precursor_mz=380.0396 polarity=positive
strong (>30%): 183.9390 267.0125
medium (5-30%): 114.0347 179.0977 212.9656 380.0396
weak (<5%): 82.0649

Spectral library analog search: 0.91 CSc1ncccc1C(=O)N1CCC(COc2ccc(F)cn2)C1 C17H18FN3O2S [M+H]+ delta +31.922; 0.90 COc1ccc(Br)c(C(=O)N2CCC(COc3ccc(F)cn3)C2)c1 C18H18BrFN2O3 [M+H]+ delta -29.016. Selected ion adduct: [M+H]+. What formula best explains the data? C16H15BrFN3O2. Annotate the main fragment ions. 267.0125 C11H12BrN2O+, 212.9656 C7H6BrN2O+, 183.9390 C6H3BrNO+, 179.0977 C10H12FN2+, 114.0347 C5H5FNO+. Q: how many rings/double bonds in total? 10. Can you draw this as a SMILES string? O=C(c1cncc(Br)c1)N1CCC(COc2ccc(F)cn2)C1. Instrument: Orbitrap ID-X. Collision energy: NCE 30%.
